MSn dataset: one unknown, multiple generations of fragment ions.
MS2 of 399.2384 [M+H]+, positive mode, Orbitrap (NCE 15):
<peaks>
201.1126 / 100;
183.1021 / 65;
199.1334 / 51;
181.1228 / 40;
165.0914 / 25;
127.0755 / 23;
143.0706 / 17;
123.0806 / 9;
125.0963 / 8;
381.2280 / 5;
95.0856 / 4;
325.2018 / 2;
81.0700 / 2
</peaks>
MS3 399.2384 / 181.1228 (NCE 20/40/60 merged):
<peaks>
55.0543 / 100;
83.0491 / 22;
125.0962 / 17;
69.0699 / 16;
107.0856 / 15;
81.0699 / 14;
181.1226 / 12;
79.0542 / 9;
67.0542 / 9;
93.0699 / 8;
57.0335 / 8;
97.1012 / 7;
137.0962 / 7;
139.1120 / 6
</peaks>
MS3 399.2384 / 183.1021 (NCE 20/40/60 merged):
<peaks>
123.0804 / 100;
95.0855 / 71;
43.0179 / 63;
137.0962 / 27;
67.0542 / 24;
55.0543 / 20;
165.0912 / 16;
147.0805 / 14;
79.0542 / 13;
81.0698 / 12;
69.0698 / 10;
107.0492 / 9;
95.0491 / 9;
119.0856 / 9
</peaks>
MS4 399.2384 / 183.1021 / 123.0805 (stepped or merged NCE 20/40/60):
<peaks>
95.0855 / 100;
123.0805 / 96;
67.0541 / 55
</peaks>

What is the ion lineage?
C21H35O7+, minus C10H18O5 gives C11H17O2+
C21H35O7+, minus C11H20O4 gives C10H15O3+, minus C2H4O2 gives C8H11O+
formula: C21H34O7
smiles: CCC(CC1CCC(C(C)C(=O)O)O1)OC(=O)C(C)C1CCC(CC(C)=O)O1
